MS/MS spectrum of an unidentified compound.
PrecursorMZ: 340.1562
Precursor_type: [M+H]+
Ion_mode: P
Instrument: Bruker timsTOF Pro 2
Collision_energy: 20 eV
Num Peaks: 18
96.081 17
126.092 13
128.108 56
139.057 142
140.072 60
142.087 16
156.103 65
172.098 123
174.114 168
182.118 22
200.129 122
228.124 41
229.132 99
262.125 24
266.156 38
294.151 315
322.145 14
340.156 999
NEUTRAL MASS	339.1482
PRECURSOR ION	C17H23FNO5+
FRAGMENTS	294.151 C16H21FNO3+; 174.114 C8H16NO3+; 139.057 C8H8FO+
FORMULA	C17H22FNO5
RDBE	7
SMILES	COCC1(C(=O)O)CCN(C(=O)C(C)Oc2cccc(F)c2)CC1
